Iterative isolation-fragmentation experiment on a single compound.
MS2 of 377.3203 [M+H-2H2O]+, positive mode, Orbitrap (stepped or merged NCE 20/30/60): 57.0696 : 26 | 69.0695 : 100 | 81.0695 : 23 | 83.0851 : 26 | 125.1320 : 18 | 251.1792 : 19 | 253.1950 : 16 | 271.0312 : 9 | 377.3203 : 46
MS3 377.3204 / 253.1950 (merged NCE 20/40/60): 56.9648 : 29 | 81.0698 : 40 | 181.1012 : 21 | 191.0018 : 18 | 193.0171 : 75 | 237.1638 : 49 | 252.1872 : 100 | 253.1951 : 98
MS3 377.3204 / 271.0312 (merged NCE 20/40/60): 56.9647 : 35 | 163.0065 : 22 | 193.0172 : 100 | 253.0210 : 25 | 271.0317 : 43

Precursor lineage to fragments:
C28H41+, minus C9H16 gives C19H25+
1. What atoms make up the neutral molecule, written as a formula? C28H44O2
2. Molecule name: 5,6-Epoxyergosterol
3. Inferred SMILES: CC(C)C(C)C=CC(C)C1CCC2C3=CC4OC45CC(O)CCC5(C)C3CCC21C
4. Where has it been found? Ophiocordyceps sinensis
